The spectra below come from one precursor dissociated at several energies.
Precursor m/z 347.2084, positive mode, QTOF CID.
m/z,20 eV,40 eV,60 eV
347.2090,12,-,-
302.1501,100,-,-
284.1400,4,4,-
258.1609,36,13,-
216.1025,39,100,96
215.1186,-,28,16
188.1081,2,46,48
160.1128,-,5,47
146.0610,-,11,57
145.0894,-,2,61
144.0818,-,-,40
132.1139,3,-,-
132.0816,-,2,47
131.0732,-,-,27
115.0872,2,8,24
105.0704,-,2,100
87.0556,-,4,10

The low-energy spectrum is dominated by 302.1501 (C16H20N3O3+), the high-energy spectrum by 105.0704 (C8H9+).
{"adduct": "[M+H]+", "fragments": "302.1501 C16H20N3O3+; 258.1609 C15H20N3O+; 216.1025 C13H14NO2+; 215.1186 C13H15N2O+; 188.1081 C12H14NO+; 160.1128 C11H14N+; 146.0610 C9H8NO+; 145.0894 C10H11N+", "formula": "C18H26N4O3", "smiles": "c1c(C)cc(C)cc1N1CCC(C(=O)NCCNC(=O)N(C)C)C1=O"}
